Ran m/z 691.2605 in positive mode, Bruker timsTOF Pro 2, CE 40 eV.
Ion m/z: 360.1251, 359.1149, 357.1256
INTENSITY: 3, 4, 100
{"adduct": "[2M+Na]+", "formula": "C17H22N2O3S"}
